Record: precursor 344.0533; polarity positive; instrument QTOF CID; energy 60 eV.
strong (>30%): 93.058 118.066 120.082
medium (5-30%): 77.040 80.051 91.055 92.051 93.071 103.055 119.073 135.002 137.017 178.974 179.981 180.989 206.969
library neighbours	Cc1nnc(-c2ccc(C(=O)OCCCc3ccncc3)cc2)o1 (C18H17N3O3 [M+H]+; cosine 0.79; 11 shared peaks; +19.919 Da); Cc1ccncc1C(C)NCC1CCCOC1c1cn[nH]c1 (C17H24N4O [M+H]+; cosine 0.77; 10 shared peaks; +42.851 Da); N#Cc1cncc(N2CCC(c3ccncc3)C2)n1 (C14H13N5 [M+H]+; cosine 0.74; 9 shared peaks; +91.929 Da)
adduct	[M+H]+
neutral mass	343.0449
candidate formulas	C10H10ClF4N5O2 (+0.3 ppm), C16H13N3O2S2 (+3.2 ppm), C13H15ClN3O4P (-8.3 ppm); 111 CHNOPSFCl formulas within 10 ppm
formula	C16H13N3O2S2
fragments	206.969 C8H3N2OS2+; 180.989 C7H5N2S2+; 178.974 C7H3N2S2+; 120.082 C8H10N+; 118.066 C8H8N+; 93.058 C6H7N+; 92.051 C6H6N+; 91.055 C7H7+
smiles	O=C(OCCCc1ccncc1)c1cc2c(nc3sccn32)s1
name	3-(pyridin-4-yl)propyl 5,9-dithia-1,7-diazatricyclo[6.3.0.0,2,6]undeca-2(6),3,7,10-tetraene-4-carboxylate
